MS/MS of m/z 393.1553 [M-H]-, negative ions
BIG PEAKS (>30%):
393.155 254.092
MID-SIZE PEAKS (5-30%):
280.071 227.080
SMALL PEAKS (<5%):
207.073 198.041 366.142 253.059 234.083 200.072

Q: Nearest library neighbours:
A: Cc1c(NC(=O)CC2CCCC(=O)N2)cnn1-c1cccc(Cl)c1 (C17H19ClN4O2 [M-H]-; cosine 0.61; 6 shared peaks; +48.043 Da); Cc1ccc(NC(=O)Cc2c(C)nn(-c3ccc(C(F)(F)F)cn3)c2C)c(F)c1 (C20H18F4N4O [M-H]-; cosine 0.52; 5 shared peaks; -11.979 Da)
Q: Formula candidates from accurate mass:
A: C13H27Cl2F3N6 (-0.1 ppm), C11H28F2N6O3S2 (-1.7 ppm), C10H23F4N8O2P (+2.0 ppm), C19H21F3N4O2 (+2.3 ppm), C17H32ClN2O2PS (+3.8 ppm); 124 CHNOPSFCl formulas within 10 ppm
Q: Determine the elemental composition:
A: C19H21F3N4O2
Q: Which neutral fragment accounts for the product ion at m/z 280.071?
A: C6H11NO
Q: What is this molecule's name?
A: 1-{5-ethyl-1-[3-(trifluoromethyl)phenyl]-1H-pyrazol-4-yl}-3-({2-oxabicyclo[2.1.1]hexan-1-yl}methyl)urea
Q: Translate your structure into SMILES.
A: CCc1c(NC(=O)NCC23CC(CO2)C3)cnn1-c1cccc(C(F)(F)F)c1
Q: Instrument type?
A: Bruker timsTOF Pro 2
Q: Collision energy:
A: 20 eV
Q: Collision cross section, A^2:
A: 198.2
